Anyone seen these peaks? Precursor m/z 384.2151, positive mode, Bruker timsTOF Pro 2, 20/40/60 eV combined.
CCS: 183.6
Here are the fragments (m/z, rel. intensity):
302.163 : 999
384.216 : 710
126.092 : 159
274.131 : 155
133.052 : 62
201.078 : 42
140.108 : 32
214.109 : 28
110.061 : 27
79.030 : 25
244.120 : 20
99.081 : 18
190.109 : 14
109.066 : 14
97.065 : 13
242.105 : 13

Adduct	[M+H]+
Formula	C19H25N7O2
Name	2-(5-{4-methoxy-1-[3-(2-methyl-1H-imidazol-1-yl)propyl]piperidin-4-yl}-1,2,4-oxadiazol-3-yl)pyrazine
Smiles	COC1(c2nc(-c3cnccn3)no2)CCN(CCCn2ccnc2C)CC1
